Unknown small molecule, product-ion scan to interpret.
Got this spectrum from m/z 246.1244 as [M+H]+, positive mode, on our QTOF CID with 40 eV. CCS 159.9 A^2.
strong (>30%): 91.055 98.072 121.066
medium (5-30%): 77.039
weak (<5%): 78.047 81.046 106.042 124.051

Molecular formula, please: C13H15N3O2
Give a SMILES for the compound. COc1cccc(CC(=O)Nc2cc(C)n[nH]2)c1
